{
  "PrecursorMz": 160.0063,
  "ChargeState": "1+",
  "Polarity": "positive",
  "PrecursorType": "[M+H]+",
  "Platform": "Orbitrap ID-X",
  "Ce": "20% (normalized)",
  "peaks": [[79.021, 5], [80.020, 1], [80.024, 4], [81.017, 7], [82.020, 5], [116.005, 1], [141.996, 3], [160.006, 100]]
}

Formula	C5H5NO3S
Smiles	O=C(O)c1csc(CO)n1
Name	2-(hydroxymethyl)thiazole-4-carboxylic acid
